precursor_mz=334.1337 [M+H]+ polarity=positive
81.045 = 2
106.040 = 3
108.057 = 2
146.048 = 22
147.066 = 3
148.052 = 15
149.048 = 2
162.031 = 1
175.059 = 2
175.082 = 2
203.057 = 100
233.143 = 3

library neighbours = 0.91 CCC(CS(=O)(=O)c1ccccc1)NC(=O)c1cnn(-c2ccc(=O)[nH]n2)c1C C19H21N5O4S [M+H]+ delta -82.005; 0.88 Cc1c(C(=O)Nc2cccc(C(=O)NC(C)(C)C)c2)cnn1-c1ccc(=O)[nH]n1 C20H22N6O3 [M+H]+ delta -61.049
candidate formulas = C15H19N5O2S (+1.4 ppm), C14H21ClFN3O3 (+2.6 ppm), C20H16FN3O (-4.0 ppm), C12H21Cl2N7 (+8.6 ppm); 55 CHNOPSFCl formulas within 10 ppm
formula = C15H19N5O2S
smiles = Cc1c(C(=O)NC2CCSC(C)C2)cnn1-c1ccc(=O)[nH]n1
instrument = Bruker timsTOF Pro 2
collision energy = 40 eV
ccs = 268.9
